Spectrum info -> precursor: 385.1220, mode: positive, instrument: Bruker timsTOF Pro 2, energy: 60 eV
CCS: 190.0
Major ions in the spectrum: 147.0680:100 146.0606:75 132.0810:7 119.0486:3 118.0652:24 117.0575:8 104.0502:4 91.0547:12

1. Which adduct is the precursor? [M+H]+
2. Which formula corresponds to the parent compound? C20H20N2O4S
3. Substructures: amide, aniline nitrogen, sulfonamide, benzene ring, furan
4. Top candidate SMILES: CC(=O)N1CCCc2ccc(S(=O)(=O)Nc3ccc4occ(C)c4c3)cc21
